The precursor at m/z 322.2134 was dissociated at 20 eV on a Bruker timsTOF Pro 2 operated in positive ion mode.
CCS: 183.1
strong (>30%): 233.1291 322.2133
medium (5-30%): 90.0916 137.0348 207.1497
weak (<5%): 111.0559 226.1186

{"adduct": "[M+H]+", "formula": "C17H27N3O3", "groups": "alcohol; urea; pyridine", "smiles": "C(O)C(C)CNC(=O)Nc1ncccc1OCC1CCCCC1"}
